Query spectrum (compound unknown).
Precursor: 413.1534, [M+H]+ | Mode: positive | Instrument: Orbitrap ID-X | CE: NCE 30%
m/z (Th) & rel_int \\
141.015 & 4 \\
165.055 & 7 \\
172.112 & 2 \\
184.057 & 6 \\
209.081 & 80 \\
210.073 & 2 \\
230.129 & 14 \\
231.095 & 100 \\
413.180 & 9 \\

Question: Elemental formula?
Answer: C22H24N2O4S
Question: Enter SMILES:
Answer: COc1cc(OC)cc(C(=O)OCCSc2nc(C)c3cc(C)c(C)cc3n2)c1
